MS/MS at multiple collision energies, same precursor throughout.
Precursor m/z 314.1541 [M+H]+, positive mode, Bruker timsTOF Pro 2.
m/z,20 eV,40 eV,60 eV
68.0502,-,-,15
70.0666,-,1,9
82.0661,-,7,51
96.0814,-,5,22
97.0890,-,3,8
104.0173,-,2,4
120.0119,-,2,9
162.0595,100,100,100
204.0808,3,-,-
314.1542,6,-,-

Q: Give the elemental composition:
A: C14H23N3O3S
Q: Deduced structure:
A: CC1CN(Cc2noc(C3CCCCC3)n2)CCS1(=O)=O
Q: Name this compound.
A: 4-[(5-cyclohexyl-1,2,4-oxadiazol-3-yl)methyl]-2-methyl-1lambda6-thiomorpholine-1,1-dione
